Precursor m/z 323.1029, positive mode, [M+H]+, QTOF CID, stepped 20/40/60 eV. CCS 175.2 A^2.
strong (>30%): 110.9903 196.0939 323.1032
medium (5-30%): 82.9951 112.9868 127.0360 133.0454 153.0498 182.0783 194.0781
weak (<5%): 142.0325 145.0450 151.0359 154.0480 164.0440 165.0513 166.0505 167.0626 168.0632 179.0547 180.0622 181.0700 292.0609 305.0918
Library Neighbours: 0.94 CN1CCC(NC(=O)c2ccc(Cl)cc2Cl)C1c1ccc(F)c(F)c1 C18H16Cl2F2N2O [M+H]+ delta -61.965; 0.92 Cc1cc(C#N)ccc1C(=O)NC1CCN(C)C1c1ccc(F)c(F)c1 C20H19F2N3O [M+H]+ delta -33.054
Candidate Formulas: C16H16F2N2OS (+1.5 ppm), C12H15N6O3P (+4.0 ppm), C8H20FN2O8P (+4.6 ppm), C10H21ClF2N2O3S (+8.3 ppm), C21H16ClF (+9.8 ppm); 72 CHNOPSFCl formulas within 10 ppm
Formula: C16H16F2N2OS
Fragments: 196.0939 C11H12F2N+; 194.0781 C11H10F2N+; 127.0360 C7H5F2+; 110.9903 C5H3OS+; 82.9951 C4H3S+
Rdbe: 9
Smiles: CN1CCC(NC(=O)c2ccsc2)C1c1ccc(F)c(F)c1
